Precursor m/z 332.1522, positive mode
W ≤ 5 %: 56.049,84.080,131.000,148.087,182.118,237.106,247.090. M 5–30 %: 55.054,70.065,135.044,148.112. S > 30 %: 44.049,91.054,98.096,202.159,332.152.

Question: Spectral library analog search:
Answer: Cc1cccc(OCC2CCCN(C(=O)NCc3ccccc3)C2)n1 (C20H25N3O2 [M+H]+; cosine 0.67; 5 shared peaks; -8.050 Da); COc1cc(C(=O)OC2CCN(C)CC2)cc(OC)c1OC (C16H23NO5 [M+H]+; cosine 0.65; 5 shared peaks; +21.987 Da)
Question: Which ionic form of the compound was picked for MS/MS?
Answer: [M+H]+
Question: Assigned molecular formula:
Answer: C18H22ClN3O
Question: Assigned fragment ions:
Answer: 202.159 C14H20N+, 98.096 C6H12N+, 44.049 C2H6N+
Question: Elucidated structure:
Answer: Clc1cnc(OC2CCN(CCCc3ccccc3)CC2)nc1
Question: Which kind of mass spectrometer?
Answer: Orbitrap ID-X
Question: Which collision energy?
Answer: NCE 20/45/60 merged
